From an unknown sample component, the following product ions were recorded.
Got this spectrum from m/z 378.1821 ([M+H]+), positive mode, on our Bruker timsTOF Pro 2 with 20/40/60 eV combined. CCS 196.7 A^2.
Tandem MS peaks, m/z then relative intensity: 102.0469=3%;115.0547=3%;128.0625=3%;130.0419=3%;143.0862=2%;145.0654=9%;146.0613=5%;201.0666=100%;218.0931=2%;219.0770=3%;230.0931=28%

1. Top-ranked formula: C22H23N3O3
2. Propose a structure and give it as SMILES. COc1cccc(-c2cc(C(=O)NCC3CCOC3c3ccccc3)[nH]n2)c1
